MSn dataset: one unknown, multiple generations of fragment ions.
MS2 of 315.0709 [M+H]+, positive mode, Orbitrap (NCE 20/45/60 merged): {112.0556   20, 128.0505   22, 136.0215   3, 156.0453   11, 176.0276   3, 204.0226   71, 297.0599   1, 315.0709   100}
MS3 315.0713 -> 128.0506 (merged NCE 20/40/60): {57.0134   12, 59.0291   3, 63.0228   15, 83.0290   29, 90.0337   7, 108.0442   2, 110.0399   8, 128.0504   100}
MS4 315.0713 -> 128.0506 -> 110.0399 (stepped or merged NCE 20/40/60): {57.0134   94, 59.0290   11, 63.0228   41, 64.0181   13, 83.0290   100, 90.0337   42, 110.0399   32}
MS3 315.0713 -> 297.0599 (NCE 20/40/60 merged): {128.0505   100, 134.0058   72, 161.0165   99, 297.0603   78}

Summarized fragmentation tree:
C15H12FN4OS+ -(H2O)-> C15H10FN4S+
Q: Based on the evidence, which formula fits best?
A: C15H11FN4OS
Q: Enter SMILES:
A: Cc1cc(C(=O)Nc2nc(-c3cccnc3)cs2)ncc1F
